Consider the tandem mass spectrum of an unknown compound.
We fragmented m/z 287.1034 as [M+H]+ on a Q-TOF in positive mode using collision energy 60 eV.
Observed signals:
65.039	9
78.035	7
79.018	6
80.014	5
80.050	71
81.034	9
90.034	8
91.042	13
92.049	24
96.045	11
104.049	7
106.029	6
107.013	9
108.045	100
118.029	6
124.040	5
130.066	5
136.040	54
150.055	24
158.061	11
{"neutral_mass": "286.0954", "precursor_ion": "C15H15N2O4+", "fragments": "150.055 C8H8NO2+, 136.040 C7H6NO2+, 108.045 C6H6NO+, 96.045 C5H6NO+, 92.049 C6H6N+, 91.042 C6H5N+, 80.050 C5H6N+, 65.039 C5H5+", "formula": "C15H14N2O4", "rdbe": "10", "groups": "amide; benzene ring; pyridine", "name": "N-(2,3-dihydro-1,4-benzodioxin-6-yl)-4-methyl-6-oxo-1,6-dihydropyridine-3-carboxamide", "smiles": "Cc1cc(=O)[nH]cc1C(=O)Nc1ccc2c(c1)OCCO2"}
